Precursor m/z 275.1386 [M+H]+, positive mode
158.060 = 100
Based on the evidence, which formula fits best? C15H18N2O3
Formula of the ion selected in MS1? C15H19N2O3+
What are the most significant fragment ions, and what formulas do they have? 158.060 C10H8NO+
Annotated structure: CC(C)C(NC(=O)c1ccc2ccn(C)c2c1)C(=O)O
MS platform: Orbitrap ID-X
Collision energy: NCE 20%
